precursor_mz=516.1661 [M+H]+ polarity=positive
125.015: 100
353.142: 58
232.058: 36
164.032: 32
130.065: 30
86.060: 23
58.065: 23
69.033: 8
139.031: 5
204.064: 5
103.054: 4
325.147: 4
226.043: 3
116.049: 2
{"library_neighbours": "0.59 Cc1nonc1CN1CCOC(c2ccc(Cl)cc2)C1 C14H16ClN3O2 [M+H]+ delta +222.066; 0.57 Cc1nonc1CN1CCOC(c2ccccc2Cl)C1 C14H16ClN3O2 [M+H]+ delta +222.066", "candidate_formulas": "C27H25ClF3N3O2 (+0.2 ppm), C23H32ClFN3O3PS (+2.7 ppm), C26H29NO8S (-5.0 ppm); 208 CHNOPSFCl formulas within 5 ppm", "formula": "C27H25ClF3N3O2", "fragments": "353.142 C21H22ClN2O+; 232.058 C10H9F3NO2+; 164.032 C6H5F3NO+; 130.065 C9H8N+; 125.015 C7H6Cl+; 86.060 C4H8NO+; 69.033 C4H5O+; 58.065 C3H8N+", "rdbe": "15", "class": "Stilbenes", "smiles": "CC(NC(=O)C(C)(C)Oc1ccc(C(F)(F)F)cn1)C(Cc1ccc(Cl)cc1)c1cccc(C#N)c1", "instrument": "Orbitrap ID-X", "collision_energy": "stepped or merged NCE 15/20/60"}
